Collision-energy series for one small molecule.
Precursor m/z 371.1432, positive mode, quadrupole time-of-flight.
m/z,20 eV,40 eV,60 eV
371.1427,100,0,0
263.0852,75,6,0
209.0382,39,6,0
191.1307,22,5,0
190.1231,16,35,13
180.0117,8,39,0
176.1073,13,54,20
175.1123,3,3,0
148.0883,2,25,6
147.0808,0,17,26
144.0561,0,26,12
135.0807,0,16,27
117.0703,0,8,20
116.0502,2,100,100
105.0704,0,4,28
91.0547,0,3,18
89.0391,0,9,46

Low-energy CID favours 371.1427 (C20H23N2O3S+), whereas high-energy CID favours 116.0502 (C8H6N+).
{"adduct": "[M+H]+", "formula": "C20H22N2O3S", "smiles": "COc1cccc(C2CCN(S(=O)(=O)c3ccc(C#N)c(C)c3)CC2)c1"}
